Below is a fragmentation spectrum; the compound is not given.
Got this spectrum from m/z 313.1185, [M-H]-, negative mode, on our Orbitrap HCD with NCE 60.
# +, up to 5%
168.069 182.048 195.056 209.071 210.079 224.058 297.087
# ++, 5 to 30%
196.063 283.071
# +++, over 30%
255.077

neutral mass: 314.1267
precursor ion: C17H17N2O4-
fragments: 283.071 C15H11N2O4-, 255.077 C14H11N2O3-
formula: C17H18N2O4
rdbe: 10
class: Pyridoindoles
groups: ester; methoxy; benzene ring; pyridine; indole
smiles: c12cnc(C(=O)OC)c(CC)c1c1cc(OC)c(OC)cc1[nH]2
name: DMCM
